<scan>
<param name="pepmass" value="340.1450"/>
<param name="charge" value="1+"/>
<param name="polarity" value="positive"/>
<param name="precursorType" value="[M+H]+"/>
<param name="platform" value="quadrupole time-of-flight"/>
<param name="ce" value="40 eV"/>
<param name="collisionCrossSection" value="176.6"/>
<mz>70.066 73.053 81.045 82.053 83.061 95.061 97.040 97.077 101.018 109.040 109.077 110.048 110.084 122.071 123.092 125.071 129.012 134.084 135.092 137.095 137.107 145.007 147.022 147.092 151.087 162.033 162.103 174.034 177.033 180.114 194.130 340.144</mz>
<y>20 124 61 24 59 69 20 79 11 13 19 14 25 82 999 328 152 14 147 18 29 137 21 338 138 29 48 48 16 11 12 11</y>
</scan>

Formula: C14H21N5O3S
Precursor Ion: C14H22N5O3S+
Fragments: 151.087 C8H11N2O+; 147.092 C9H11N2+; 145.007 C4H5N2O2S+; 135.092 C8H11N2+; 129.012 C4H5N2OS+; 123.092 C7H11N2+; 122.071 C6H8N3+; 97.077 C5H9N2+
Rdbe: 7
Smiles: COC1CC(c2nc(C)c(C)[nH]2)N(S(=O)(=O)c2cn(C)cn2)C1
